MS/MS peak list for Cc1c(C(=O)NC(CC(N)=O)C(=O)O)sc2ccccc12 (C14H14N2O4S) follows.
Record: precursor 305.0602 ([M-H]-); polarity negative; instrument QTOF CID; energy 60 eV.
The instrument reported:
70.998(5)
96.010(5) <C4H2NO2->
101.040(40)
101.043(5)
146.019(61) <C9H6S->
147.027(100) <C9H7S->
Collision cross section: 172.8
